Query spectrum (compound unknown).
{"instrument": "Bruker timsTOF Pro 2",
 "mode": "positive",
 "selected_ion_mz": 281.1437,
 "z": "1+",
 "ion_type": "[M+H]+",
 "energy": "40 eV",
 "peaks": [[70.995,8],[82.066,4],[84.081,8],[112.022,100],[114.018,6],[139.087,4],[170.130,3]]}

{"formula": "C13H20N4OS", "smiles": "C(c1cnc(C)s1)N1CCC(N2CCNC2=O)CC1"}
